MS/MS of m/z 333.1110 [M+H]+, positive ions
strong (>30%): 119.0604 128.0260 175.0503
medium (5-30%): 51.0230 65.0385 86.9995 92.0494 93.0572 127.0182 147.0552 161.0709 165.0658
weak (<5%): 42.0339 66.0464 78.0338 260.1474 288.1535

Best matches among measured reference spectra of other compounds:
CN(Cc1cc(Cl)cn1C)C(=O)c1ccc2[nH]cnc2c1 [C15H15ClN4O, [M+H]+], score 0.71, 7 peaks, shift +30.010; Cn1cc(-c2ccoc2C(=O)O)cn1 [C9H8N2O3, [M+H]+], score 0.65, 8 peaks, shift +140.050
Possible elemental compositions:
C11H22FO8P (+0.3 ppm), C22H17FS (+0.7 ppm), C16H17ClN4O2 (-0.8 ppm), C13H21Cl2F3N2 (+1.0 ppm), C14H13FN6O3 (+1.2 ppm); 40 CHNOPSFCl formulas within 5 ppm
Chemical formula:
C16H17ClN4O2
Hydrogen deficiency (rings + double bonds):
10
Any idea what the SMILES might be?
CN(Cc1cc(Cl)cn1C)C(=O)c1ccc2[nH]c(=O)n(C)c2c1
Which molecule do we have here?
N-[(4-chloro-1-methyl-1H-pyrrol-2-yl)methyl]-N,3-dimethyl-2-oxo-2,3-dihydro-1H-1,3-benzodiazole-5-carboxamide
Instrument:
Orbitrap ID-X, MSn scans merged into one pseudo-MS2
Which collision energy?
stepped or merged NCE 15/20/40/60
